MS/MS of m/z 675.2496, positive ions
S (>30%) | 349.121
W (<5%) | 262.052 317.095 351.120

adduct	[2M+Na]+
neutral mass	326.1300
formula	C15H22N2O4S
instrument	Bruker timsTOF Pro 2
collision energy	20/40/60 eV combined
ccs	262.2
